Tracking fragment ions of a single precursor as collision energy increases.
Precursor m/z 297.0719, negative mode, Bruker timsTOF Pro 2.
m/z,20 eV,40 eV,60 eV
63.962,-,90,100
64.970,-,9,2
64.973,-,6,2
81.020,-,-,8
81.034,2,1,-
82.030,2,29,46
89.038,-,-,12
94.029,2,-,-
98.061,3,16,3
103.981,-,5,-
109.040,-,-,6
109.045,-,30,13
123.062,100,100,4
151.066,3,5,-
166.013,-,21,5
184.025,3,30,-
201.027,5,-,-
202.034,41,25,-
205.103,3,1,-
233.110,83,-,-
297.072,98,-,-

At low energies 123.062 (C8H8F-) dominates the spectrum; 63.962 (O2S-) does so at high energies.
Question: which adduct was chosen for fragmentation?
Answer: [M-H]-
Question: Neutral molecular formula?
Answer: C13H15FN2O3S
Question: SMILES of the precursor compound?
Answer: Cc1cc(CNS(=O)(=O)Cc2nocc2C)ccc1F
Question: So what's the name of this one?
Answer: N-[(4-fluoro-3-methylphenyl)methyl]-1-(4-methyl-1,2-oxazol-3-yl)methanesulfonamide
